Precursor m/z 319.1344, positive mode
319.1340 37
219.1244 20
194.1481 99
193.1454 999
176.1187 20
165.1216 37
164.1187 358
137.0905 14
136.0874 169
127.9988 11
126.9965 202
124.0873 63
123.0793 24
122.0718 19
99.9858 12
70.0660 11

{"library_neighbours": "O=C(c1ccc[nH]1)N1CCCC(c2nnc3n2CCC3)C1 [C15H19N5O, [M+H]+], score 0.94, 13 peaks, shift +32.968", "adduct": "[M+H]+", "formula": "C14H18N6OS", "fragments": "193.1454 C10H17N4+, 164.1187 C9H14N3+, 136.0874 C7H10N3+, 126.9965 C4H3N2OS+, 124.0873 C6H10N3+", "smiles": "O=C(Nc1nccs1)N1CCCC(c2nnc3n2CCC3)C1", "instrument": "Bruker timsTOF Pro 2", "collision_energy": "stepped 20/40/60 eV", "ccs": "172.1"}
